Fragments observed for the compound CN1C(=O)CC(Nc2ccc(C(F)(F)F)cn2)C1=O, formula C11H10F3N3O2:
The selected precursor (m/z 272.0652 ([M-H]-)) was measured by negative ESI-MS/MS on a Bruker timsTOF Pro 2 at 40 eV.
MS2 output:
**INTENSE (over 30%)** 94.0093 114.0154 161.0334 [C6H4F3N2-] 187.0492 [C8H6F3N2-]
**MODERATE (5 to 30%)** 147.0357 [C8H4FN2-] 155.0420 [C7H5F2N2-] 160.0381 [C7H5F3N-] 167.0427 [C8H5F2N2-] 175.0487 [C7H6F3N2-]
**FAINT (up to 5%)** 74.0025 [C5N-] 90.0329 126.0137 146.0221 [C6H3F3N-] 185.0317 [C8H4F3N2-] 200.0200 [C8H3F3N2O-]
CCS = 166.4
